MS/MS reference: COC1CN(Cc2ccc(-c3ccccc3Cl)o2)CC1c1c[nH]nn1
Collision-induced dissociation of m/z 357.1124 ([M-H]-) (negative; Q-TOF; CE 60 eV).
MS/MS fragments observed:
{"mz": [78.0361, 81.0461, 92.0151, 104.0379, 107.0484, 108.0561, 109.0281, 119.0344, 123.0436, 124.0503, 133.0506, 135.0673, 145.0492, 157.0804, 167.0941, 168.0464],
 "y": [3, 3, 3, 8, 92, 100, 43, 4, 2, 8, 9, 57, 3, 3, 21, 3]}
Ion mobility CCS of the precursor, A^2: 186.8
